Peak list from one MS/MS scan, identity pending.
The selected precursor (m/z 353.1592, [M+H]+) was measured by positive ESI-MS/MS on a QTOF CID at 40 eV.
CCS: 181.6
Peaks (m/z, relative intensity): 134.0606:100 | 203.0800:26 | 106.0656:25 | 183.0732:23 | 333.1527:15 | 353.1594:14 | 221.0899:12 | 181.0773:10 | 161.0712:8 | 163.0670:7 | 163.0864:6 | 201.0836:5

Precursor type [M+H]+; M(neutral) = 353.1592 - 1.0073 = 352.1519 Da.
Taking C17H19F3N4O from the 59 candidates at 10 ppm (+2.4 ppm error, RDBE 9).
Key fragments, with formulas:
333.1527 C17H19F2N4O+, loss of hydrogen fluoride (FH)
203.0800 C9H10F3N2+, loss of C8H10N2O
183.0732 C9H9F2N2+, loss of C8H11FN2O
163.0864 C9H11N2O+, loss of C8H9F3N2
163.0670 C9H8FN2+, loss of C8H12F2N2O
161.0712 C9H9N2O+, loss of C8H11F3N2
134.0606 C8H8NO+, loss of C9H12F3N3
106.0656 C7H8N+, loss of C10H12F3N3O
For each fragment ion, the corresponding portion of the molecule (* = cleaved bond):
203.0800 *CC1CCc2nc(C(F)(F)F)cn2C1
163.0864 *CNC(=O)c1ccncc1CC
161.0712 *CNC(=O)c1ccncc1CC
134.0606 *C(=O)c1ccncc1CC
The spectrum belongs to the C17H19F3N4O compound CCc1cnccc1C(=O)NCC1CCc2nc(C(F)(F)F)cn2C1.
